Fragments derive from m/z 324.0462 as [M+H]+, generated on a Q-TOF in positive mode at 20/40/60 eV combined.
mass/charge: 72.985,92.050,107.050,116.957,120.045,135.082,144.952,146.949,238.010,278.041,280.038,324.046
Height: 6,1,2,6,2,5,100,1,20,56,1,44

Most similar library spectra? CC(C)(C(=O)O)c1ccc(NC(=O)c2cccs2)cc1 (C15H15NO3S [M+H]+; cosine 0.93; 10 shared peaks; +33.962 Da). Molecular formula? C15H14ClNO3S. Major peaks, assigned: 278.041 C14H13ClNOS+, 238.010 C11H9ClNOS+, 144.952 C5H2ClOS+, 135.082 C9H11O+, 116.957 C4H2ClS+. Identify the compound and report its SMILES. OC(=O)C(C)(C)c1ccc(NC(=O)c2ccc(Cl)s2)cc1.
